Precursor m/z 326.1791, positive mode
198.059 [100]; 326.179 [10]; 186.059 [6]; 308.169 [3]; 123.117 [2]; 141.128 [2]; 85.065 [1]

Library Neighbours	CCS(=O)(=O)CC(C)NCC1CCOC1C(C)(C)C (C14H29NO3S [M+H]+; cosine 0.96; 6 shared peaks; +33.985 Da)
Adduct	[M+H]+
Neutral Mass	325.1712
Formula	C17H27NO3S
Smiles	N(CC1CCOC1C(C)(C)C)c1ccccc1S(=O)(=O)CC
Instrument	Bruker timsTOF Pro 2
Collision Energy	20 eV
Ccs	175.4
